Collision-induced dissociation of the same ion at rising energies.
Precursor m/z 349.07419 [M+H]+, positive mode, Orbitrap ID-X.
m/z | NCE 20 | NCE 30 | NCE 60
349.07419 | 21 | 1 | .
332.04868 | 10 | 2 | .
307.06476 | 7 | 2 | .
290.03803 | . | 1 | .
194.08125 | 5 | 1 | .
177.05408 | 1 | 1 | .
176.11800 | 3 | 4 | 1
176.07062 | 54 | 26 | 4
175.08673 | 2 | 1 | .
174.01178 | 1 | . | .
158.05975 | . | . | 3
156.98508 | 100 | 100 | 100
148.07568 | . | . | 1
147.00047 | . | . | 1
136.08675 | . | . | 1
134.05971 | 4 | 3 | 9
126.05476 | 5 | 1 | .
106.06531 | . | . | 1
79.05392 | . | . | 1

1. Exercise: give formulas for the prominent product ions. 176.07062 C10H10NO2+, 156.98508 C7H3ClFO+
2. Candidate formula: C17H14ClFN2O3
3. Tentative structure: Cc1noc(C)c1-c1ccc(CNC(=O)c2c(F)cccc2Cl)o1
